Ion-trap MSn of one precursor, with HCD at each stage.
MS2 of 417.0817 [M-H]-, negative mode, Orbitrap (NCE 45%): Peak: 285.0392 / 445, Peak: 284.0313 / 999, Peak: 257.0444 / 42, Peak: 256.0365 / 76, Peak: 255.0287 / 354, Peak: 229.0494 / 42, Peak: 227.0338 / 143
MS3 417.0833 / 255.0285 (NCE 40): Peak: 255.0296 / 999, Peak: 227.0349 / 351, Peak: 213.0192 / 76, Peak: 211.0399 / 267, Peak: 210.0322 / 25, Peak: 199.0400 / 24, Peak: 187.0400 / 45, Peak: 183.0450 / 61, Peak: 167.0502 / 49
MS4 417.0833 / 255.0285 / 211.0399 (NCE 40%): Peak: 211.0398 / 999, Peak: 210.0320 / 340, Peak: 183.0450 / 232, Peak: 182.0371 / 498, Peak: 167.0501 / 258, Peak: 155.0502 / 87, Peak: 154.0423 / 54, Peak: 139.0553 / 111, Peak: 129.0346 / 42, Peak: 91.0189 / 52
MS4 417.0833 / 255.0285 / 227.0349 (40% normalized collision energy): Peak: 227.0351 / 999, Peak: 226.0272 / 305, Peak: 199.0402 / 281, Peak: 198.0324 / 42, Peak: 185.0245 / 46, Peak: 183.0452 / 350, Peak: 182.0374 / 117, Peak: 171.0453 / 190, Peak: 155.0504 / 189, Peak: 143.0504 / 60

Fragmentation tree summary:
C20H17O10-, minus C6H10O5 gives C14H7O5-, minus CO2 gives C13H7O3-
C20H17O10-, minus C6H10O5 gives C14H7O5-, minus CO gives C13H7O4-
Empirical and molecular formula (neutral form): C20H18O10
Natural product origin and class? Shikimates and Phenylpropanoids / Flavonoids / Flavonols
Name: Juglanin
Structure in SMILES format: O=c1c(OC2OC(CO)C(O)C2O)c(-c2ccc(O)cc2)oc2cc(O)cc(O)c12
